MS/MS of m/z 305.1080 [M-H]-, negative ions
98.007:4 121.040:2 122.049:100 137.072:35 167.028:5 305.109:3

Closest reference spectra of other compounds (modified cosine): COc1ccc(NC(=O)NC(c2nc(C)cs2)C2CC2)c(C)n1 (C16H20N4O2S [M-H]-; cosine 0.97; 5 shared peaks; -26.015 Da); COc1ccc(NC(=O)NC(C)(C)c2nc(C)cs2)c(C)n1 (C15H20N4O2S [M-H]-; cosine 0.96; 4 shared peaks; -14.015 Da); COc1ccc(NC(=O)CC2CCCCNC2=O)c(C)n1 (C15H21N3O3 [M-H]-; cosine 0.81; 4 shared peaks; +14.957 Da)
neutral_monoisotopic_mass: 306.1150
Possible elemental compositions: C14H18N4O2S (+0.8 ppm), C9H19ClN8S (+3.5 ppm), C11H16F2N4O4 (+4.3 ppm), C8H21Cl2FN6O (+4.8 ppm); 42 CHNOPSFCl formulas within 10 ppm
MolecularFormula: C14H18N4O2S
State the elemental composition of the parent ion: C14H17N4O2S-
Can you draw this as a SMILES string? COc1ccc(NC(=O)NC(C)c2ncc(C)s2)c(C)n1
Instrument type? Bruker timsTOF Pro 2
Which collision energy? 20/40/60 eV combined
Collision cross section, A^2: 179.0
